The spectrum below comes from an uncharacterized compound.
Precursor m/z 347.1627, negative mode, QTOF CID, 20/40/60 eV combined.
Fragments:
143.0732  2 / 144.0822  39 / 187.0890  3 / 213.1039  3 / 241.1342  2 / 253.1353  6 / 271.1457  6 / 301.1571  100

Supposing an [M+HCOO]- ion, M works out to 347.1627 - 44.9982 = 302.1645 Da.
Elemental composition C17H22N2O3 (+4.8 ppm, RDBE 8), picked from 23 formulas within 10 ppm.
MS2 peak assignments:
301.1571 C17H21N2O3-, loss of formic acid from the adduct (CH2O2)
271.1457 C16H19N2O2-, loss of C2H4O3
253.1353 C16H17N2O-, loss of C2H6O4
187.0890 C11H11N2O-, loss of C7H12O4
144.0822 C10H10N-, loss of C8H13NO5
Bond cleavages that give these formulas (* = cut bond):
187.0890 *NC(=O)c1cc2c(C)c(C)ccc2[nH]1
144.0822 *c1cc2c(C)c(C)ccc2[nH]1
This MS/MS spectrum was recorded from Cc1ccc2[nH]c(C(=O)NC3CC(CO)(CO)C3)cc2c1C, which has the formula C17H22N2O3.
